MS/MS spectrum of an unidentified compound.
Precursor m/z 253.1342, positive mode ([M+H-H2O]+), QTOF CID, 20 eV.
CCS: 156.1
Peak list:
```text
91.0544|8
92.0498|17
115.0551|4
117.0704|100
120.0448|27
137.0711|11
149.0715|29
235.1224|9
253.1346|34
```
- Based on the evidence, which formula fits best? C16H18N2O2
- Can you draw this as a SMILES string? Cc1cccc(C(=O)NCC(O)Cc2ccccc2)n1
